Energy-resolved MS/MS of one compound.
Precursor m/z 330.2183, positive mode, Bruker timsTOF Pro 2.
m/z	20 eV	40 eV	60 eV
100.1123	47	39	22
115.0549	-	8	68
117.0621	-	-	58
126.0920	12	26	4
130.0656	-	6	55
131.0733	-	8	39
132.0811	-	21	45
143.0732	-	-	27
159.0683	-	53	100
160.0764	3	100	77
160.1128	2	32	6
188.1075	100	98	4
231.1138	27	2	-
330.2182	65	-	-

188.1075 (C12H14NO+) rules the low-energy spectrum, and 159.0683 (C10H9NO+) rules the high-energy one.
Q: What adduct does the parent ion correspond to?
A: [M+H]+
Q: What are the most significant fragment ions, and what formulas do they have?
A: 231.1138 C13H15N2O2+, 188.1075 C12H14NO+, 160.1128 C11H14N+, 160.0764 C10H10NO+, 159.0683 C10H9NO+, 143.0732 C10H9N+, 132.0811 C9H10N+, 131.0733 C9H9N+
Q: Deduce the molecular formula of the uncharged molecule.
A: C19H27N3O2
Q: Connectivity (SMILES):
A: [nH]1cc(CCNC(=O)N2CCC(CC)C2)c2c(OCC)cccc12
